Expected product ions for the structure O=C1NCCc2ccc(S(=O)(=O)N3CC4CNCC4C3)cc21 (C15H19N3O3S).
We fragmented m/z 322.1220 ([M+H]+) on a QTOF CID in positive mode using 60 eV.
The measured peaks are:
30-100%: 82.066 94.065 118.066 146.061. 5-30%: 80.050 91.055 117.058. 0-5%: 111.092.
Collision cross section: 174.8
